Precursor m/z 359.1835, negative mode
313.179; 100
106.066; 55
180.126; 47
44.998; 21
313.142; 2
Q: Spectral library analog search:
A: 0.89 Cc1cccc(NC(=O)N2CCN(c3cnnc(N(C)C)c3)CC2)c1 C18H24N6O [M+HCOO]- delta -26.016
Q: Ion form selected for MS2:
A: [M+HCOO]-
Q: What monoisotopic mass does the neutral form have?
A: 314.1855
Q: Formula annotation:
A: C16H22N6O
Q: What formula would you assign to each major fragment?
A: 313.179 C16H21N6O-, 180.126 C8H14N5-, 106.066 C7H8N-
Q: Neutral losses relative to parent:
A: CH2O2 (formic acid from the adduct) to 313.179
Q: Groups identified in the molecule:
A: urea, benzene ring, pyrimidine
Q: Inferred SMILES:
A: Cc1ccccc1NC(=O)Nc1cnc(N(C)C)nc1N(C)C
Q: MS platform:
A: Orbitrap ID-X
Q: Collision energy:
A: 15% (normalized)
